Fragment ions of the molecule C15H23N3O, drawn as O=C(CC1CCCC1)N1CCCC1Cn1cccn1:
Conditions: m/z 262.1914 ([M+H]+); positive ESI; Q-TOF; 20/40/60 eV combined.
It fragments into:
83.086 : 0.05
84.081 : 0.33
126.092 : 0.03
152.119 : 0.13
194.155 : 1.00
262.192 : 0.16
